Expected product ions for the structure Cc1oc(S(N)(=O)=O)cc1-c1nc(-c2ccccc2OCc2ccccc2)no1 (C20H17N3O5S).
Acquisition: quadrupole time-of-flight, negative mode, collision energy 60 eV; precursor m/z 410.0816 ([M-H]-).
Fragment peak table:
77.966,39;78.974,5;118.030,100;132.033,27;133.040,27;135.020,5;137.036,20;158.036,3;162.031,5;211.051,6;212.047,12;254.057,4
